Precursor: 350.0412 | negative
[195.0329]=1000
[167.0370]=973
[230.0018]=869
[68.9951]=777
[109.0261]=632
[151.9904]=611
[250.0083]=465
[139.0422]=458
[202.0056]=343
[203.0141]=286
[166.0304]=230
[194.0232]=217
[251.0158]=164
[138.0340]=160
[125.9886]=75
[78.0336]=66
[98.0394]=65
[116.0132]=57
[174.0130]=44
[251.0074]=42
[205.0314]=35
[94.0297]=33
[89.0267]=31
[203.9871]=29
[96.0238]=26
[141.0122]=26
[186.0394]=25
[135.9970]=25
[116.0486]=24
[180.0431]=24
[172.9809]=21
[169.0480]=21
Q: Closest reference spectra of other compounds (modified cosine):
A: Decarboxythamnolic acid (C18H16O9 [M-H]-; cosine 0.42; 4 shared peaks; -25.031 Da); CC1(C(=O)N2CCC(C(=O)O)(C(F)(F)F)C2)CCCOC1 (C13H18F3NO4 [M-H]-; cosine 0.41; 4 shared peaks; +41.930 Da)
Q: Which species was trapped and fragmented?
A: [M-H]-
Q: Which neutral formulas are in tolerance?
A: C14H13ClF3NO4 (-0.1 ppm), C10H14N3O9P (+4.9 ppm), C11H12F6NO3P (+7.3 ppm), C15H14FN3O2S2 (-7.6 ppm), C12H11Cl2N9 (-8.5 ppm); 125 CHNOPSFCl formulas within 10 ppm
Q: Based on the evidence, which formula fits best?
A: C14H13ClF3NO4
Q: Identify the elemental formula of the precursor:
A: C14H12ClF3NO4-
Q: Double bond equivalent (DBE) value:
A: 7
Q: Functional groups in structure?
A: carboxylic acid, amide, methoxy, benzene ring, pyrrolidine, trifluoromethyl, aryl chloride
Q: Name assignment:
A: 1-(4-chloro-3-methoxybenzoyl)-3-(trifluoromethyl)pyrrolidine-3-carboxylic acid
Q: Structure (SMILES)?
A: COc1cc(C(=O)N2CCC(C(=O)O)(C(F)(F)F)C2)ccc1Cl
Q: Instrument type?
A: Bruker timsTOF Pro 2
Q: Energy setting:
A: 60 eV
Q: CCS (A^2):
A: 170.3
